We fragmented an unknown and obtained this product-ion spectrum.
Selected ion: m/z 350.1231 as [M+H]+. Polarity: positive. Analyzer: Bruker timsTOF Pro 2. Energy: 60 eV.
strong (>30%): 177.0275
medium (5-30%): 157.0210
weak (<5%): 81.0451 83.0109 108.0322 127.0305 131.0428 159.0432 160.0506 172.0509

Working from [M+H]+: M = 350.1231 - 1.0073 = 349.1158 Da.
78 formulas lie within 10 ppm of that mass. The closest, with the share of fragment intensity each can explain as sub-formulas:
C13H15F4N5O2 -1.0 ppm, 98%
C12H16N9O2P -1.8 ppm, 100%
C16H14F3N5O +2.2 ppm, 100%
C14H19F3N3O2P -2.5 ppm, 98%
Explained-intensity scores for C16H14F3N5O and C12H16N9O2P are indistinguishable; the molecular formula is C16H14F3N5O (+2.2 ppm, RDBE 11).
Observed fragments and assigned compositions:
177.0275 C6H4F3N2O+, loss of C10H11N3
157.0210 C6H3F2N2O+, loss of C10H12FN3
83.0109 C2H2F3+, loss of C14H13N5O
Rough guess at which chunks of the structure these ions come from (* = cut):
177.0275 *C(=O)c1ccn(CC(F)(F)F)n1
83.0109 *CC(F)(F)F
Correct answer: C1(n2c(NC(=O)c3ccn(CC(F)(F)F)n3)nc3ccccc32)CC1 with formula C16H14F3N5O
